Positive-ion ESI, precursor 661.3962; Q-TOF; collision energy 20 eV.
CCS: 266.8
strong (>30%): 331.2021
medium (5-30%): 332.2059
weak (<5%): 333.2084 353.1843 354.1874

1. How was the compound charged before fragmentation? [2M+H]+
2. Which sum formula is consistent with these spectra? C19H26N2O3
3. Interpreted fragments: 331.2021 C19H27N2O3+
4. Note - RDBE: 8
